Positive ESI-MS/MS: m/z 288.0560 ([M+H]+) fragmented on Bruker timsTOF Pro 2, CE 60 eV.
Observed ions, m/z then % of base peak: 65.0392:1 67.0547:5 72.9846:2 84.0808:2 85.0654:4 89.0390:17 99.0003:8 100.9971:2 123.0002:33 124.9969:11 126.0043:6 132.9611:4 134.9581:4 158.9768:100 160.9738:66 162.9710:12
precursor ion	C13H16Cl2NO2+
formula	C13H15Cl2NO2
groups	amide; benzene ring; aryl chloride
smiles	C(C(=O)NCC1CCCO1)c1ccc(Cl)cc1Cl
